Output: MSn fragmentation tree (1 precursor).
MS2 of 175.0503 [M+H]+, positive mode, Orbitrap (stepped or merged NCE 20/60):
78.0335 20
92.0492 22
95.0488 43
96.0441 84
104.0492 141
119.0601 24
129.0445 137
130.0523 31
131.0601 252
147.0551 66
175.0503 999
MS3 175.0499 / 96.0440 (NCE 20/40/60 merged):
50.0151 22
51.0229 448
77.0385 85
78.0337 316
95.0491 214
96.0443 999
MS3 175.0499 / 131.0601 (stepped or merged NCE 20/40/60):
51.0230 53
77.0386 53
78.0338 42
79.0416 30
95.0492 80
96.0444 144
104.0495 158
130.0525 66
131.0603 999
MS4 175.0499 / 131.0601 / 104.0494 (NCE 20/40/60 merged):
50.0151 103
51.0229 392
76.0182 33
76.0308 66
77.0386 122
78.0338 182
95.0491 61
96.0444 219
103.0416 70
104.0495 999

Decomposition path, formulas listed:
C9H7N2O2+, minus CO2 gives C8H7N2+, minus CHN gives C7H6N+
{"formula": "C9H6N2O2", "smiles": "O=C(O)c1cnc2cnccc2c1", "name": "1,7-NAPHTHYRIDINE-3-CARBOXYLIC ACID"}
